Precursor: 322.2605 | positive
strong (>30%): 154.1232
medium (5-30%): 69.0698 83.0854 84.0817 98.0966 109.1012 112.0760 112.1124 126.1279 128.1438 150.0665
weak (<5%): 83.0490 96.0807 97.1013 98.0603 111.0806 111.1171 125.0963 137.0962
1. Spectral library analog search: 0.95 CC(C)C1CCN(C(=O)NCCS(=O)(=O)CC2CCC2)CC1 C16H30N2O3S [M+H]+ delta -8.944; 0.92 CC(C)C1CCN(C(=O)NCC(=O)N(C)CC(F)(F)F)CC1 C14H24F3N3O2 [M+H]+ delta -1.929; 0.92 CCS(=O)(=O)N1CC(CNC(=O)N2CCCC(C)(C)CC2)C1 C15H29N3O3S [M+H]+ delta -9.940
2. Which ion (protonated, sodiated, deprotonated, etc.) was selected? [M+H]+
3. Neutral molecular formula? C17H31N5O
4. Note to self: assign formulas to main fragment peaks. 154.1232 C9H16NO+, 128.1438 C8H18N+, 126.1279 C8H16N+, 112.1124 C7H14N+, 112.0760 C6H10NO+, 109.1012 C8H13+, 98.0966 C6H12N+, 69.0698 C5H9+
5. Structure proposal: CC(C)C1CCN(C(=O)NCC(c2cnn(C)c2)N(C)C)CC1
6. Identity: N-[2-(dimethylamino)-2-(1-methyl-1H-pyrazol-4-yl)ethyl]-4-(propan-2-yl)piperidine-1-carboxamide
7. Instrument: Bruker timsTOF Pro 2
8. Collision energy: 40 eV
9. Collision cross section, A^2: 187.1
